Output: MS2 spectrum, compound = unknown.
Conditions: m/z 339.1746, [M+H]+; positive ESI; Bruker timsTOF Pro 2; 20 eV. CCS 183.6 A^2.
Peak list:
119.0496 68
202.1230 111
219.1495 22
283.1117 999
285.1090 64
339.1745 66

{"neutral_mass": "338.1664", "precursor_ion": "C17H27N2O3S+", "fragments": "283.1117 C13H19N2O3S+, 202.1230 C13H16NO+, 119.0496 C8H7O+", "neutral_losses": "C4H8 (butene) to 283.1117", "formula": "C17H26N2O3S", "rdbe": "6", "groups": "amide; sulfonamide; benzene ring; piperidine", "name": "N-tert-butyl-1-[3-(piperidine-1-carbonyl)phenyl]methanesulfonamide", "smiles": "CC(C)(C)NS(=O)(=O)Cc1cccc(C(=O)N2CCCCC2)c1"}
